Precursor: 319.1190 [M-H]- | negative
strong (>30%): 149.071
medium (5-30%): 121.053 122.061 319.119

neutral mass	320.1273
formula	C18H16N4O2
smiles	O=C(Cn1nc(C2CC2)ccc1=O)Nc1cccc2ncccc12
instrument	Orbitrap ID-X
collision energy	NCE 20%
